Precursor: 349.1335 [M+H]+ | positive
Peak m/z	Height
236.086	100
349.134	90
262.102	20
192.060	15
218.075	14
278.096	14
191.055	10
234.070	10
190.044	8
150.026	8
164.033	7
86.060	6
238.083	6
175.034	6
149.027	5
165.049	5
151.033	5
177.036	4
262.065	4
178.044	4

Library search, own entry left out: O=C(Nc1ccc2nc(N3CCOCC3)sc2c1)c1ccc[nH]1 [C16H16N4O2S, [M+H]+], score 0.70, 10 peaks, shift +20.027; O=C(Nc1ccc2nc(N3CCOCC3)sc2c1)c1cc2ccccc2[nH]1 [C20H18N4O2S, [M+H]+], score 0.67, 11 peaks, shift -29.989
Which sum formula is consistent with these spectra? C16H20N4O3S
What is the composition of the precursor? C16H21N4O3S+
Give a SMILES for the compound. CC(=O)NC(C)C(=O)Nc1ccc2nc(N3CCOCC3)sc2c1
Which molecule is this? 2-acetamido-N-[2-(morpholin-4-yl)-1,3-benzothiazol-6-yl]propanamide
Which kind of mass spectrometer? Bruker timsTOF Pro 2
Collision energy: 20/40/60 eV combined
CCS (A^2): 189.2
